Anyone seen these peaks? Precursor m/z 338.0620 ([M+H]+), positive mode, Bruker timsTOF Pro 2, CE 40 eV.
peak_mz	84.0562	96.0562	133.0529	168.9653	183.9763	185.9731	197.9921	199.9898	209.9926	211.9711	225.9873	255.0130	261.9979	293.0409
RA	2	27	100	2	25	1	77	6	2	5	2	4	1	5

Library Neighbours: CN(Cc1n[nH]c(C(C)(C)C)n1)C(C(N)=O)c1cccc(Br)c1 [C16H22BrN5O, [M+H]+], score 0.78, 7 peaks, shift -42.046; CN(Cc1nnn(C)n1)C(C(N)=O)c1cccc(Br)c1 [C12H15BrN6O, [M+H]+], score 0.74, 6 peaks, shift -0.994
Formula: C13H16BrN5O
Precursor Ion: C13H17BrN5O+
Fragments: 197.9921 C8H9BrN+; 183.9763 C7H7BrN+; 96.0562 C4H6N3+
Smiles: CN(Cc1ncnn1C)C(C(N)=O)c1cccc(Br)c1
